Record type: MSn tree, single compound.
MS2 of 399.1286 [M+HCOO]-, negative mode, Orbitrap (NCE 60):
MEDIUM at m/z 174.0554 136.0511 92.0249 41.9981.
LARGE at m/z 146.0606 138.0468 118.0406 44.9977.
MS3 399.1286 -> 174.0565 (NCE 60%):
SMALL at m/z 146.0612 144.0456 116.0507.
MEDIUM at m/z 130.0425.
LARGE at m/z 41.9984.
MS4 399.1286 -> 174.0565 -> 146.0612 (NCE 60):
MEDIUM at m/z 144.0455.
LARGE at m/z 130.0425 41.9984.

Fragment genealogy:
C17H18F3N4O4- -(C7H10F3N3O2)-> C10H8NO2- -(CO)-> C9H8NO-
1. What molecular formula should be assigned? C16H17F3N4O2
2. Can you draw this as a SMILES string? O=C(NCc1nccn1CC(F)(F)F)NC1c2ccccc2CC1O
